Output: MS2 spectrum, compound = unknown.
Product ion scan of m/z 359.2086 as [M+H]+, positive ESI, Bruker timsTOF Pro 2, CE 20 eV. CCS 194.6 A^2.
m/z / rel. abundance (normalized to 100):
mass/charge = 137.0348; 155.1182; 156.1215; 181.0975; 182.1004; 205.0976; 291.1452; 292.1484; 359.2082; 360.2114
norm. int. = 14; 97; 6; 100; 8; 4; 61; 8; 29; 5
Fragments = 291.1452 C14H19N4O3+; 181.0975 C9H13N2O2+; 155.1182 C8H15N2O+
Formula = C19H26N4O3
Smiles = O=C(Nc1ccc(OC2CCCC2)nc1)N1CCC(N2CCCC2=O)C1
